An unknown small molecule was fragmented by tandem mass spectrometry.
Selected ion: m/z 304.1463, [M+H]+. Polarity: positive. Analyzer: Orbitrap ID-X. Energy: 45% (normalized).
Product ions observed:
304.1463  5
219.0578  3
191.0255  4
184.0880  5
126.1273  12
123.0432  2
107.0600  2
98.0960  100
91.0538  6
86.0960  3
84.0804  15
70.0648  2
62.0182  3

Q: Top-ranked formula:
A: C18H22ClNO
Q: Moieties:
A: tertiary amine; benzene ring; piperidine; aryl chloride
Q: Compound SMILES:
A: Clc1ccc(OCCCN2CCCCC2)c2ccccc12
